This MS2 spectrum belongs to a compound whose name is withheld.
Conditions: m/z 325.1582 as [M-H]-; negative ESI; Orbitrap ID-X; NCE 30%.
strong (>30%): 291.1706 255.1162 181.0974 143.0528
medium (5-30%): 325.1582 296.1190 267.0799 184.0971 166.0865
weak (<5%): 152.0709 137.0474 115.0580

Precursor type [M-H]-; M(neutral) = 325.1582 + 1.0073 = 326.1655 Da.
Accurate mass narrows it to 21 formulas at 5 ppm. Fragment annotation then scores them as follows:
C11H27ClN6OS -0.3 ppm, 100%
C10H27N6O2PS +0.3 ppm, 63%
C9H23FN8O2S +1.9 ppm, 60%
C16H26N2O3S -2.9 ppm, 100%
C9H26N8OS2 -5.0 ppm, 98%
Coverage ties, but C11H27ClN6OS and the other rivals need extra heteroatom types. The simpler C16H26N2O3S is right (-2.9 ppm; RDBE 5).
Fragment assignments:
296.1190 C14H20N2O3S-, loss of C2H5
291.1706 C16H23N2O3-, loss of hydrogen sulfide (H2S)
267.0799 C12H15N2O3S-, loss of C4H10
255.1162 C12H19N2O2S-, loss of C4H6O
181.0974 C9H13N2O2-, loss of C7H12OS
166.0865 C9H12NO2-, loss of C7H13NOS
143.0528 C7H11OS-, loss of C9H14N2O2
Fragment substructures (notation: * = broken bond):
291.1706 *C(CC)C(=O)N(CC(=O)NC1CCCCC1)C(=O)C(*)CC
267.0799 *C1SC(*)C(=O)N(CC(=O)NC2CCCCC2)C1=O
These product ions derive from CCC1SC(CC)C(=O)N(CC(=O)NC2CCCCC2)C1=O, molecular formula C16H26N2O3S.
